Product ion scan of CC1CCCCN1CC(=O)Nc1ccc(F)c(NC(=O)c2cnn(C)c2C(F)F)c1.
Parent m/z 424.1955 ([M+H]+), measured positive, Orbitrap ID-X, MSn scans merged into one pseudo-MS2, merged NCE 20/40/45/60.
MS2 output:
pic 42.0339 / 3
pic 44.0495 / 20
pic 55.0542 / 30
pic 69.0698 / 2
pic 83.0855 / 2
pic 84.0807 / 2
pic 112.1120 / 100
pic 424.1953 / 21
